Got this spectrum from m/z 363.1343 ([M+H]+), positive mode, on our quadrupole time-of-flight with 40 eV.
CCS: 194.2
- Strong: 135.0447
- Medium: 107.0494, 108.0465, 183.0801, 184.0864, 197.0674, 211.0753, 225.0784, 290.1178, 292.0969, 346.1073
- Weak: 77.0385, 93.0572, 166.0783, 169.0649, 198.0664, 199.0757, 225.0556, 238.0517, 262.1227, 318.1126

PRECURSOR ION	C21H19N2O4+
NEUTRAL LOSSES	H3N (ammonia) to 346.1073
FORMULA	C21H18N2O4
GROUPS	amide; phenol; benzene ring
SMILES	Cc1ccc(O)cc1C(=O)Nc1ccc(Oc2cccc(C(N)=O)c2)cc1
NAME	N-[4-(3-carbamoylphenoxy)phenyl]-5-hydroxy-2-methylbenzamide
